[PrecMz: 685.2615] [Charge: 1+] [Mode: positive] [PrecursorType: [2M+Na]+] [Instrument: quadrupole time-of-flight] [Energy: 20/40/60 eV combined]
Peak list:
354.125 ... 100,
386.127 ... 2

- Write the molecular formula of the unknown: C17H21N3O2S
